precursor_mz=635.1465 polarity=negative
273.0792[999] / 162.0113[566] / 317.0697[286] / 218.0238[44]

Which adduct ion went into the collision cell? [2M-H]-. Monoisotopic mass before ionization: 318.0771. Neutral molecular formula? C16H15ClN2O3. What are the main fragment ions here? 317.0697 C16H14ClN2O3-, 273.0792 C15H14ClN2O-, 162.0113 C9H5ClN-. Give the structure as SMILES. O=C(O)C1CCCN(C(=O)c2ccc3ccc(Cl)cc3n2)C1. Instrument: Bruker timsTOF Pro 2. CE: 60 eV. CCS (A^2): 238.0.
